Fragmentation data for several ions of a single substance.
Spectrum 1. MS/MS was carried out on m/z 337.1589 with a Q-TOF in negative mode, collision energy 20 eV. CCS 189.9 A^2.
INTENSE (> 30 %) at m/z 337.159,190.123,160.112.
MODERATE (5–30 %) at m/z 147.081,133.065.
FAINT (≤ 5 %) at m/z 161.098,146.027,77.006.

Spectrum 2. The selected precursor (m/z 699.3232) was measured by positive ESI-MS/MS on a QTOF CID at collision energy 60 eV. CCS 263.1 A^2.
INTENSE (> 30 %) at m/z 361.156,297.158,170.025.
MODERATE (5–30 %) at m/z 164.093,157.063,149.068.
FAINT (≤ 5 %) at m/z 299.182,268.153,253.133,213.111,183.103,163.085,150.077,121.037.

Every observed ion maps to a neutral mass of 338.1662 from 337.1589 as [M-H]-, 338.1670 from 699.3232 as [2M+Na]+.
Predicted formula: C17H26N2O3S
Exercise: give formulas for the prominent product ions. from the [M-H]- precursor, 190.123 C12H16NO-; 160.112 C11H14N-; 147.081 C10H11O-; 133.065 C9H9O-; 77.006 C2H5OS-
Compound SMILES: CCc1ccc(C2CN(C(=O)NC(C)CS(C)=O)CCO2)cc1
